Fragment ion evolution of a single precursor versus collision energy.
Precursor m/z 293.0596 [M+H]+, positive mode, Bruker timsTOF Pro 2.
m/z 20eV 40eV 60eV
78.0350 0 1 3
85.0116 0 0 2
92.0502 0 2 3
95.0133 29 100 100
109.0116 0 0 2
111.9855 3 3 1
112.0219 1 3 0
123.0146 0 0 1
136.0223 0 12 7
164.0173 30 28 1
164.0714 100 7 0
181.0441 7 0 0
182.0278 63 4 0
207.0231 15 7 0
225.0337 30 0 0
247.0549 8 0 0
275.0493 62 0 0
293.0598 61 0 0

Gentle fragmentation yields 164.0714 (C9H10NO2+) as the main ion, while stronger fragmentation makes 95.0133 (C5H3O2+) the main ion.
1. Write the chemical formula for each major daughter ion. 275.0493 C13H11N2O3S+, 225.0337 C9H9N2O3S+, 207.0231 C9H7N2O2S+, 182.0278 C8H8NO2S+, 164.0714 C9H10NO2+, 164.0173 C8H6NOS+, 136.0223 C7H6NS+, 95.0133 C5H3O2+
2. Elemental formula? C13H12N2O4S
3. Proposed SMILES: O=C(O)c1csc(C2CCCN2C(=O)c2ccco2)n1
